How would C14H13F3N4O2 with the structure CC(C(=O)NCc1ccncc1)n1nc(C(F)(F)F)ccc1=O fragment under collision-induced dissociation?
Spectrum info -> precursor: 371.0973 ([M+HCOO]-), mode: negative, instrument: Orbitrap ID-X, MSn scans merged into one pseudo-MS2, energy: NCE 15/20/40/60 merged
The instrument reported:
(149.0092, 100%)
(191.0433, 47%) C7H6F3N2O-
(325.0908, 16%) C14H12F3N4O2-
(41.9984, 10%) CNO-
(68.9957, 10%) CF3-
(129.0032, 9%)
(79.0063, 6%) C4HNO-
(44.9976, 5%)
